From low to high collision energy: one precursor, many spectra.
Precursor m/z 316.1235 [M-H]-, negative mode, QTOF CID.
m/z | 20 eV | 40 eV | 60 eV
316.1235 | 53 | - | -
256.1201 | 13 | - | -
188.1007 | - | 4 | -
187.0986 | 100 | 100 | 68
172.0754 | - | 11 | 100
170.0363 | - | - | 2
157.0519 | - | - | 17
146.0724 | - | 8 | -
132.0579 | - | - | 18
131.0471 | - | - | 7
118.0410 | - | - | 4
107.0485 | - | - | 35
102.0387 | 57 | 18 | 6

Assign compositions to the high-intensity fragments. 256.1201 C13H14N5O-; 187.0986 C10H11N4-; 132.0579 C7H6N3-; 102.0387 C4H8NS-
Neutral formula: C15H19N5OS
Propose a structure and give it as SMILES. Cc1cc(C)n(-c2ccc(NC(=O)N3CCSCC3)cn2)n1
Any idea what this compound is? N-[6-(3,5-dimethyl-1H-pyrazol-1-yl)pyridin-3-yl]thiomorpholine-4-carboxamide
